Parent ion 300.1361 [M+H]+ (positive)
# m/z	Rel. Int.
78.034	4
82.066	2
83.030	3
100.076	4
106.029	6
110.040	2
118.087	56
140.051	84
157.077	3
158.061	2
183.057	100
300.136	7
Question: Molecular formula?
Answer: C13H18FN3O4
Question: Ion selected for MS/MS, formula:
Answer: C13H19FN3O4+
Question: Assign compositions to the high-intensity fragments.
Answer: 183.057 C8H8FN2O2+, 140.051 C7H7FNO+, 118.087 C5H12NO2+, 100.076 C5H10NO+, 78.034 C5H4N+
Question: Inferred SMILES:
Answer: COc1ccnc(CNC(=O)N2CC(O)CC2CO)c1F
Question: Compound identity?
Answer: (2S,4R)-N-[(3-fluoro-4-methoxypyridin-2-yl)methyl]-4-hydroxy-2-(hydroxymethyl)pyrrolidine-1-carboxamide
Question: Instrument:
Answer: Bruker timsTOF Pro 2
Question: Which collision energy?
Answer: stepped 20/40/60 eV
Question: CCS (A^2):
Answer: 165.8
